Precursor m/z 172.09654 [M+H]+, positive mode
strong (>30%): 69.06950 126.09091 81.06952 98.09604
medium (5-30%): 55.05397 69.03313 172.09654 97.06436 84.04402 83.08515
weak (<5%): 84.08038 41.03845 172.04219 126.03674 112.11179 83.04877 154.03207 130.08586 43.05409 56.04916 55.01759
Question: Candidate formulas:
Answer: C8H13NO3 (-1.6 ppm)
Question: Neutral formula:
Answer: C8H13NO3
Question: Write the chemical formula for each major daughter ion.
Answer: 126.09091 C7H12NO+, 81.06952 C6H9+, 69.06950 C5H9+
Question: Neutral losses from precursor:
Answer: CH2O2 (formic acid (or H2O + CO)) to 126.09091
Question: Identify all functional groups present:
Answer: carboxylic acid, lactam
Question: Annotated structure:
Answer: CC(C)C1(C(=O)O)CNC(=O)C1
Question: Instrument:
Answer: Orbitrap ID-X
Question: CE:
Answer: NCE 30%
